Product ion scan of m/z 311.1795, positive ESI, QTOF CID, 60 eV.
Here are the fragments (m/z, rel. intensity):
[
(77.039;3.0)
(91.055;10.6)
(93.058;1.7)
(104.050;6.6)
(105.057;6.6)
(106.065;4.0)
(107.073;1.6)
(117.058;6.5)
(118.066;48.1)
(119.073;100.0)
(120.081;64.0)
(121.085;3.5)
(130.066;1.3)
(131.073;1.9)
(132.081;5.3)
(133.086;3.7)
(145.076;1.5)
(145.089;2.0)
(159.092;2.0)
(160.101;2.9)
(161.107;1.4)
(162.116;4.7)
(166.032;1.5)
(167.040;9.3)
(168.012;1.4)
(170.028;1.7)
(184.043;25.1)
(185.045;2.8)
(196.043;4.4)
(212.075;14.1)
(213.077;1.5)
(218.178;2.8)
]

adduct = [M+H]+
formula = C16H26N2O2S
smiles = CCS(=O)(=O)c1ccc(N2CCN(CC(C)C)CC2)cc1
